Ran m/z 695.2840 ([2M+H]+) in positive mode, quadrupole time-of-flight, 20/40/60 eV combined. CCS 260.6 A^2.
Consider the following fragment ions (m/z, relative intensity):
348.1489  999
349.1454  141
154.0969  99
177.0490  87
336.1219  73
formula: C18H22ClN3O2
fragments: 154.0969 C7H12N3O+
smiles: Cc1n[nH]c(C)c1CC(=O)NC1(Cc2ccc(Cl)cc2)CCOC1
